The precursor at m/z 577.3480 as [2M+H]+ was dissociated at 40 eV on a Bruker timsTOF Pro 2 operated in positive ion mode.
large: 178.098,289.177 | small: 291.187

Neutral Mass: 288.1699
Precursor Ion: C28H41N12O2+
Fragments: 289.177 C14H21N6O+, 178.098 C9H12N3O+
Formula: C14H20N6O
Rdbe: 8
Groups: tertiary amine; pyrrolidine
Smiles: CCn1c(C)nnc1CN1CCCC1c1ccc(O)nn1
